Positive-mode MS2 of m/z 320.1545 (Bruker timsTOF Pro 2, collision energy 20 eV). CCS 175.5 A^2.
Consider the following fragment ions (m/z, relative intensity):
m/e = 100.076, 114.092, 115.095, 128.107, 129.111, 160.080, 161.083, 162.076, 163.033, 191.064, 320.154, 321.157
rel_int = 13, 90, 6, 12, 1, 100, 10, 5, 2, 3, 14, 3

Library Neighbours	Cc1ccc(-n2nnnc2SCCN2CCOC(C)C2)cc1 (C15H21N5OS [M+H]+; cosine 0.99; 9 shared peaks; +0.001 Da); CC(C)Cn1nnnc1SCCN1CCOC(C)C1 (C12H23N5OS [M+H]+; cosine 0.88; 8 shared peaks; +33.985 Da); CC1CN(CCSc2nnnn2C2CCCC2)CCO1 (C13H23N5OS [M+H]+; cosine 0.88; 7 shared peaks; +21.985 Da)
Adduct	[M+H]+
Candidate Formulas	C16H27Cl2NO (+0.8 ppm), C15H21N5OS (+1.7 ppm), C20H18FN3 (-3.9 ppm); 31 CHNOPSFCl formulas within 10 ppm
Formula	C15H21N5OS
Precursor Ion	C15H22N5OS+
Fragments	160.080 C7H14NOS+; 128.107 C7H14NO+; 114.092 C6H12NO+; 100.076 C5H10NO+
Smiles	Cc1cccc(-n2nnnc2SCCN2CCOCC2C)c1
Name	3-methyl-4-(2-{[1-(3-methylphenyl)-1H-1,2,3,4-tetrazol-5-yl]sulfanyl}ethyl)morpholine
